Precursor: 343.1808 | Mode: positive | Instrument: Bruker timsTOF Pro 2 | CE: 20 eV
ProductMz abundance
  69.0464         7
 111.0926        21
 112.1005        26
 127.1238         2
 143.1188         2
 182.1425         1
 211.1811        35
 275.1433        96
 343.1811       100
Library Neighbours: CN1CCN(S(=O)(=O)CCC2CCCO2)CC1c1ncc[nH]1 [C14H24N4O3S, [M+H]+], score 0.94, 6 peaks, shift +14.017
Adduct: [M+H]+
Neutral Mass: 342.1726
Formula: C15H26N4O3S
Precursor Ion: C15H27N4O3S+
Smiles: O=S(=O)(CCC1CCCO1)N1CCN(CC)C(c2ncc[nH]2)C1
